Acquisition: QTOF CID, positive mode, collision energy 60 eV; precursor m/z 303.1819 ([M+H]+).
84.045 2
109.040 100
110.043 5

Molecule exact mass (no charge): 302.1743. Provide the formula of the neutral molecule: C16H22N4O2. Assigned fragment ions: 109.040 C5H5N2O+. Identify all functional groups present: amide, pyrazole. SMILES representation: Cc1cc(CN(C)C(=O)c2cc(C)n(C(C)C3CC3)n2)no1. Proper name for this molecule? 1-(1-cyclopropylethyl)-N,5-dimethyl-N-[(5-methyl-1,2-oxazol-3-yl)methyl]-1H-pyrazole-3-carboxamide.
